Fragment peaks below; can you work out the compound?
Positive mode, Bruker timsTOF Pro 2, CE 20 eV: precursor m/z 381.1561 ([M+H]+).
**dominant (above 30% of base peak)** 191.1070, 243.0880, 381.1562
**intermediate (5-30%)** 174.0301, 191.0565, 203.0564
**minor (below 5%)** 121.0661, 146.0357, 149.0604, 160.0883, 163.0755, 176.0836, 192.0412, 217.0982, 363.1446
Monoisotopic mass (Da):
380.1485
Precursor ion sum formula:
C20H21N4O4+
Give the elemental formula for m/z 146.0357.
C7H4N3O+
Deduce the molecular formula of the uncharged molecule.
C20H20N4O4
From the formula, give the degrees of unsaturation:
13
Identify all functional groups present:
amide, methoxy, benzene ring, pyridine, pyrrolidine, pyrimidine
Suggested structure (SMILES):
COc1ccc(OC)c(C2CCCN2C(=O)c2cc3c(=O)[nH]cnc3cn2)c1
